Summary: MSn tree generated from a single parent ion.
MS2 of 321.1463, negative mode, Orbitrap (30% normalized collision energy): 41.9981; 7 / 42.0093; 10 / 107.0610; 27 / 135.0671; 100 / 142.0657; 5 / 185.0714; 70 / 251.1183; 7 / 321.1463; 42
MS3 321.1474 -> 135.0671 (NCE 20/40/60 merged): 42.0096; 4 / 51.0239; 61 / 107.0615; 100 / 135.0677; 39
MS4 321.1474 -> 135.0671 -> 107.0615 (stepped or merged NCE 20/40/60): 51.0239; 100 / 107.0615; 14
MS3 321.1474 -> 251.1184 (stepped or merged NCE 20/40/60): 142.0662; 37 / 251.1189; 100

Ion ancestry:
C17H17N6O- -(C11H10N2O)-> C6H7N4- -(N2)-> C6H7N2-
C17H17N6O- -(CH2N4)-> C16H15N2O-
{"adduct": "[M-H]-", "formula": "C17H18N6O", "smiles": "c1cc(C(=O)NC2(c3nn[nH]n3)CCCC2)cc2c(C)ccnc12"}
